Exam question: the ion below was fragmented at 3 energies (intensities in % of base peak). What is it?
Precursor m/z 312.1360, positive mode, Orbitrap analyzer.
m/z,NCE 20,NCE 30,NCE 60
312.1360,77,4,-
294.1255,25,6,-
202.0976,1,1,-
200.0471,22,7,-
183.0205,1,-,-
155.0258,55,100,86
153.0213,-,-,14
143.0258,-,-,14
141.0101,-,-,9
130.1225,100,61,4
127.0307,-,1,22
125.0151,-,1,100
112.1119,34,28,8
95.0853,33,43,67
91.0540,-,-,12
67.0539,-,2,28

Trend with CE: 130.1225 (C7H16NO+) dominant early, 125.0151 (C7H6Cl+) dominant late.
Determine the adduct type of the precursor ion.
[M+H]+
Fragment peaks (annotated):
294.1255 C16H21ClNO2+, 200.0471 C9H11ClNO2+, 155.0258 C8H8ClO+, 143.0258 C7H8ClO+, 130.1225 C7H16NO+, 127.0307 C7H8Cl+, 125.0151 C7H6Cl+, 112.1119 C7H14N+
What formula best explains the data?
C16H22ClNO3
Which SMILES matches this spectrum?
C1CCC(NC(=O)Cc2cc(Cl)ccc2OC)C(CO)C1
